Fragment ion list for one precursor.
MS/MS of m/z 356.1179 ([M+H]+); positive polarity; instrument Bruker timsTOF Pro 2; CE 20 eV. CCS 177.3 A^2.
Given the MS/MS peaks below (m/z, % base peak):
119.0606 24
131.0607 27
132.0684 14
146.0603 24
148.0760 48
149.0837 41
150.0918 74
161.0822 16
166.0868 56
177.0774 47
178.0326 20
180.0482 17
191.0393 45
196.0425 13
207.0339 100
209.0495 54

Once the [M+H]+ adduct is accounted for, M = 356.1179 - 1.0073 = 355.1106 Da.
86 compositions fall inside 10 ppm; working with C17H17N5O2S (+0.9 ppm; RDBE 12).
Explained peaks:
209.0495 C8H9N4OS+, loss of C9H9NO
207.0339 C8H7N4OS+, loss of C9H11NO
191.0393 C8H7N4S+, loss of C9H11NO2
180.0482 C9H10NOS+, loss of C8H8N4O
178.0326 C9H8NOS+, loss of C8H10N4O
161.0822 C8H9N4+, loss of C9H9NO2S
150.0918 C9H12NO+, loss of C8H6N4OS
148.0760 C9H10NO+, loss of C8H8N4OS
146.0603 C9H8NO+, loss of C8H10N4OS
Conclusion: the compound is CC(C(=O)Nc1ccccc1)S(=O)Cc1nnnn1-c1ccccc1, formula C17H17N5O2S.
